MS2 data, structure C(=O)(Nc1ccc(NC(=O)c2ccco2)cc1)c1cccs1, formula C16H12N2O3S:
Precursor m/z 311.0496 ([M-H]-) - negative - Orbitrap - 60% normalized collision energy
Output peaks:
mass/charge, I(rel) [%], assignment
82.9960, 100, C4H3S-
67.0187, 29, C4H3O-
159.0201, 19, C8H3N2O2-
41.9983, 6, CNO-
227.0468, 4, C12H7N2O3-
44.9979, 4, 
56.9802, 3, 
